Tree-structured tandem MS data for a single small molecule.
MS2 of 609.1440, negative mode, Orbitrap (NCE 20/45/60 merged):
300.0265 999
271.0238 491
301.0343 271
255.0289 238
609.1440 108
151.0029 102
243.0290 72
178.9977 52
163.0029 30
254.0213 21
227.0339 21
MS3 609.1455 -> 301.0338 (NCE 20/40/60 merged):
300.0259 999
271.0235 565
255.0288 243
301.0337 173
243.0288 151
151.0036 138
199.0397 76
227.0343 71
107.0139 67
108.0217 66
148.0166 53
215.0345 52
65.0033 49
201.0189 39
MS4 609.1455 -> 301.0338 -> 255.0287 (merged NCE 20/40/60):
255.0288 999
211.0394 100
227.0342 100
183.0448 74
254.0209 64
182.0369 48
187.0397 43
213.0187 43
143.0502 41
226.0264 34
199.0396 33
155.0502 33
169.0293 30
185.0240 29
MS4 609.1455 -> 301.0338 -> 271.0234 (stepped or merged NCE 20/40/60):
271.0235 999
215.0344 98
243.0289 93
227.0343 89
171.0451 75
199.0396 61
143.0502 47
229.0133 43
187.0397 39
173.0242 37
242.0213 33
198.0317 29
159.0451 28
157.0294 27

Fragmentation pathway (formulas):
C27H29O16- -(C12H20O9)-> C15H9O7- -(CH2O2)-> C14H7O5-
C27H29O16- -(C12H20O9)-> C15H9O7- -(CH2O)-> C14H7O6-
Q: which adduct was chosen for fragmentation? [M-H]-
Elemental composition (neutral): C27H30O16
Which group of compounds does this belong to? Flavonoids / Flavonoid glycosides
Natural-product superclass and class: Shikimates and Phenylpropanoids; Flavonoids; Flavonols
So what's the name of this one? RUTIN
Enter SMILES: CC1OC(OCC2OC(Oc3c(-c4ccc(O)c(O)c4)oc4cc(O)cc(O)c4c3=O)C(O)C(O)C2O)C(O)C(O)C1O
